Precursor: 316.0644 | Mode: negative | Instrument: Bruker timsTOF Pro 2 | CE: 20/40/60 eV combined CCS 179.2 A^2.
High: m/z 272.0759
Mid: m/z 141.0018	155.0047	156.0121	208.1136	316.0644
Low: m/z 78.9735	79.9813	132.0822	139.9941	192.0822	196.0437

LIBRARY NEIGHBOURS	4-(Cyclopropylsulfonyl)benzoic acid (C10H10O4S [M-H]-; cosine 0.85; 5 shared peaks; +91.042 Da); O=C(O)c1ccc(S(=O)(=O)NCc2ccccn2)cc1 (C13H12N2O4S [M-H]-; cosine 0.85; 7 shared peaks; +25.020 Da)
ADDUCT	[M-H]-
FORMULA	C16H15NO4S
SMILES	O=C(O)c1ccc(S(=O)(=O)NCC2Cc3ccccc32)cc1
